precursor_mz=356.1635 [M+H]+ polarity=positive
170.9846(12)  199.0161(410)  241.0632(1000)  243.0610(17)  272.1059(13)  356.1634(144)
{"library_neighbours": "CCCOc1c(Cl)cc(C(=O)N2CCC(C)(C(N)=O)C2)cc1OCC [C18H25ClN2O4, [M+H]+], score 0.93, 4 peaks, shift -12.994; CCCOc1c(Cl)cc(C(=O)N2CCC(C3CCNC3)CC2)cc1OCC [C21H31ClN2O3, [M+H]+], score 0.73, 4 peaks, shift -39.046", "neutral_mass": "355.1550", "candidate_formulas": "C16H25N3O4S (-1.0 ppm), C18H26ClNO4 (+3.3 ppm), C12H24F2N5O3P (-6.4 ppm), C14H22FN7OS (-8.0 ppm); 57 CHNOPSFCl formulas within 10 ppm", "formula": "C18H26ClNO4", "rdbe": "6", "smiles": "CCCOc1c(Cl)cc(C(=O)N(C)C2CC(OC)C2)cc1OCC", "instrument": "Bruker timsTOF Pro 2", "collision_energy": "20 eV"}
